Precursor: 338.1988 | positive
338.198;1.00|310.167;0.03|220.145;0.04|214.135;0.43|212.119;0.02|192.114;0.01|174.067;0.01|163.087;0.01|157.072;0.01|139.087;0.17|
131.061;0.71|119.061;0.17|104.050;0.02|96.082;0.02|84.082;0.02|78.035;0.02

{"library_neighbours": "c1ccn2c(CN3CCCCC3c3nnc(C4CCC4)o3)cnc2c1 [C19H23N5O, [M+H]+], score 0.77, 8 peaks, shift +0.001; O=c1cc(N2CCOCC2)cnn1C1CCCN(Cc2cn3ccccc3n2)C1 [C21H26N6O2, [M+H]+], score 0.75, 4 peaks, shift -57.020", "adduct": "[M+H]+", "formula": "C19H23N5O", "fragments": "220.145 C12H18N3O+; 214.135 C13H16N3+; 139.087 C7H11N2O+; 131.061 C8H7N2+; 119.061 C7H7N2+", "smiles": "c1cc(CN2CCCCC2c2nnc(C3CCC3)o2)n2ccnc2c1", "instrument": "Bruker timsTOF Pro 2", "collision_energy": "20/40/60 eV combined", "ccs": "184.4"}
